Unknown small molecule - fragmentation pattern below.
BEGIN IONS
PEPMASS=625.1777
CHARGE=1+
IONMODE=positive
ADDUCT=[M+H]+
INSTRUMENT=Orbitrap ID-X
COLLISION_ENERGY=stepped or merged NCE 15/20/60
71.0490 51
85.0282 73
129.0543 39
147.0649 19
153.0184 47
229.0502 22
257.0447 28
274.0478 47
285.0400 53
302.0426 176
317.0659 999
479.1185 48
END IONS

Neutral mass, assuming [M+H]+: 625.1777 - 1.0073 = 624.1704 Da.
The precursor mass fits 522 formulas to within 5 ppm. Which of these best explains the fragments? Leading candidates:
C29H28N4O12 +0.1 ppm, 98%
C31H25FN8O4S +0.1 ppm, 98%
C29H33ClF3N4O2PS +0.3 ppm, 99%
C28H32O16 +2.2 ppm, 98%
Fragment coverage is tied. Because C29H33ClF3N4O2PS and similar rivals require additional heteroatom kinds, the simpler C28H32O16 is chosen (+2.2 ppm; RDBE 13).
Fragment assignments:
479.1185 C22H23O12+, loss of an anhydro-deoxyhexose (C6H10O4)
317.0659 C16H13O7+, loss of C12H20O9
302.0426 C15H10O7+, loss of C13H23O9
285.0400 C15H9O6+, loss of C13H24O10
274.0478 C14H10O6+, loss of C14H23O10
85.0282 C4H5O2+, loss of C24H28O14
71.0490 C4H7O+, loss of C24H26O15
For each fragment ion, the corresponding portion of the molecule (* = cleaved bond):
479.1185 *OC1C(Oc2c(-c3ccc(O)c(OC)c3)oc3cc(O)cc(O)c3c2=O)OC(CO)C(O)C1O
317.0659 *Oc1c(-c2ccc(O)c(OC)c2)oc2cc(O)cc(O)c2c1=O
302.0426 *Oc1cc(-c2oc3cc(O)cc(O)c3c(=O)c2O*)ccc1O
85.0282 *C(C)C(O)C(*)O
Result: Isorhamnetin 3-neohesperidoside | C28H32O16 | c12cc(O)cc(O)c1c(=O)c(OC1OC(CO)C(O)C(O)C1OC1OC(C)C(O)C(O)C1O)c(-c1ccc(O)c(OC)c1)o2
To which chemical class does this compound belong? Flavonoids / Flavonoid glycosides
